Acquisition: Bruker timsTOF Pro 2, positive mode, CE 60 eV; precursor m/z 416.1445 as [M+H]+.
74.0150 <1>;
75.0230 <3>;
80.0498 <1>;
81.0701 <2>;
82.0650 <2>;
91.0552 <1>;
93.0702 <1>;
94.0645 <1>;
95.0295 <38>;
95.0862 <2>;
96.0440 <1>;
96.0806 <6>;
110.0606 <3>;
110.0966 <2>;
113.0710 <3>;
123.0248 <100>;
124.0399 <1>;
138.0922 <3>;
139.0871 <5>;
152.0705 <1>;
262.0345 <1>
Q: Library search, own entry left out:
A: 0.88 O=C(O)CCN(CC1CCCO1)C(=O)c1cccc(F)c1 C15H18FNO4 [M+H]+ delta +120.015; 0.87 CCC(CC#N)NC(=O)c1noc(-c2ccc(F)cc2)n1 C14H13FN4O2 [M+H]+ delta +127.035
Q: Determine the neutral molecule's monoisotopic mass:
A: 415.1366
Q: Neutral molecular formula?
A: C21H22FN3O3S
Q: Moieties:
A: amide; lactam; benzene ring; piperidine; thiophene; aryl fluoride
Q: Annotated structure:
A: Cc1cc(NC(=O)c2cccc(F)c2)sc1C(=O)N1CCC2(CC1)CNC(=O)C2
